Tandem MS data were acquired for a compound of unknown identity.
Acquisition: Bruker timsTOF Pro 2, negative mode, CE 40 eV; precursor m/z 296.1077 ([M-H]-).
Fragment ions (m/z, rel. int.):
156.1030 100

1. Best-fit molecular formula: C13H19N3O3S
2. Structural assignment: O=C(O)CCC1CCCN(C(=O)NCc2cscn2)C1
